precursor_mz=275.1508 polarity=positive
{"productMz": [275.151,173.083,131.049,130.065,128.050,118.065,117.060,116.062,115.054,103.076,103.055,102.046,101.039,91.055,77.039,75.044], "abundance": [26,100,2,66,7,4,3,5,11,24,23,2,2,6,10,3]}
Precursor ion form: [M+H]+
Neutral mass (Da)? 274.1430
Which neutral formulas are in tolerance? C14H18N4O2 (+2.0 ppm), C14H26OS2 (+3.7 ppm), C13H23ClN2O2 (-4.7 ppm); 12 CHNOPSFCl formulas within 10 ppm
Formula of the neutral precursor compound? C14H18N4O2
Predicted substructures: alcohol, benzene ring
Any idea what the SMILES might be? CCOCC(O)Cn1nnnc1C=Cc1ccccc1
MS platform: Bruker timsTOF Pro 2
Energy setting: 20/40/60 eV combined
CCS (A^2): 171.8
